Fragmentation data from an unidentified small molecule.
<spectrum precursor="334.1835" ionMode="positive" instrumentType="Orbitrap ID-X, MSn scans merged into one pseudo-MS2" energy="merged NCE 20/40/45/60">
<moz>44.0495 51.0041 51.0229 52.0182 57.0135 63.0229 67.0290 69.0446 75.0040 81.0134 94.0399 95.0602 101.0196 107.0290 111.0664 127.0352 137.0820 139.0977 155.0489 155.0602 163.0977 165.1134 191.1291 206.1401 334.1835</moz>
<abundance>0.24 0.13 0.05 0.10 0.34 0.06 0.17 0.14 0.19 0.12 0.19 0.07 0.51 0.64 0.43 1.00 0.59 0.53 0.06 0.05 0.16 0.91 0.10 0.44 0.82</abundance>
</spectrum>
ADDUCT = [M+H]+
PRECURSOR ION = C17H22F2N5+
FRAGMENTS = 206.1401 C10H16N5+; 165.1134 C8H13N4+; 139.0977 C6H11N4+; 137.0820 C6H9N4+; 127.0352 C7H5F2+; 107.0290 C7H4F+; 94.0399 C4H4N3+; 44.0495 C2H6N+
FORMULA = C17H21F2N5
GROUPS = tertiary amine, benzene ring, piperazine, pyrimidine, aryl fluoride
SMILES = c1cc(F)cc(F)c1CN1CCN(c2ccnc(NCC)n2)CC1
